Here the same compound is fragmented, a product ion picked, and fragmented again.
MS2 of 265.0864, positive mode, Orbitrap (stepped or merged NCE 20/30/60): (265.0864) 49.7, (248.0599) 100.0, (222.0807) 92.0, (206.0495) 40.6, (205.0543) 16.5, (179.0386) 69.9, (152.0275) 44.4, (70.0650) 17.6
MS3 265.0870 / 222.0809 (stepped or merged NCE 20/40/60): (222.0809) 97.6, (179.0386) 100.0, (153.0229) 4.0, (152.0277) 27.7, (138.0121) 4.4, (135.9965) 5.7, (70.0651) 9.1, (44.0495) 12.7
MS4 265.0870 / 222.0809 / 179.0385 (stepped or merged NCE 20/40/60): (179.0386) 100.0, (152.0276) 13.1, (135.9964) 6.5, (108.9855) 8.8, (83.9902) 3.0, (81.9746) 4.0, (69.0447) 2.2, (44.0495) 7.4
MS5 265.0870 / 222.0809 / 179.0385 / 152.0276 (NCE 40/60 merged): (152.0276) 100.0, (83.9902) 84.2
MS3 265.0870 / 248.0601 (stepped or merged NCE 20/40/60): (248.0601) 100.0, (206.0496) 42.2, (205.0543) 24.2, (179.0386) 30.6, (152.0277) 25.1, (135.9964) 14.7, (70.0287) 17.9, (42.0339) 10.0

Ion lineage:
C10H13N6OS+, minus CHNO gives C9H12N5S+, minus C2H5N gives C7H7N4S+, minus CHN gives C6H6N3S+
C10H13N6OS+, minus H3N gives C10H10N5OS+
1. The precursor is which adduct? [M+H]+
2. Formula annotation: C10H12N6OS
3. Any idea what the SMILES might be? NC(=O)N1CCN(c2ncnc3scnc23)CC1
